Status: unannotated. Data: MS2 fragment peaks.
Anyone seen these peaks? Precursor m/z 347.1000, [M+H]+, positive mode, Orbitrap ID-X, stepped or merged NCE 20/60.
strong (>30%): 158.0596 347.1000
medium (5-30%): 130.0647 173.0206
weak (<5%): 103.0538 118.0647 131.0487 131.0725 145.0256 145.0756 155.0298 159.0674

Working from [M+H]+: M = 347.1000 - 1.0073 = 346.0927 Da.
Formula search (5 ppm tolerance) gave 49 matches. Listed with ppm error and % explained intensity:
C18H13F3N2O2 -0.5 ppm, 100%
C8H11F5N8O2 +0.6 ppm, 100%
C13H19N2O7P -0.8 ppm, 97%
C13H19FN4O2S2 -1.8 ppm, 97%
C15H14F4N2O3 -3.8 ppm, 100%
Both C18H13F3N2O2 and C8H11F5N8O2 annotate the same product ions, yet the formula is C18H13F3N2O2 (-0.5 ppm, RDBE 12).
Explained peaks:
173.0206 C8H4F3O+, loss of C10H10N2O
159.0674 C10H9NO+, loss of C8H5F3NO
158.0596 C10H8NO+, loss of C8H6F3NO
131.0725 C9H9N+, loss of C9H5F3NO2
130.0647 C9H8N+, loss of C9H6F3NO2
Correct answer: O=C(NCc1ccc(-c2ccco2)nc1)c1cccc(C(F)(F)F)c1 with formula C18H13F3N2O2
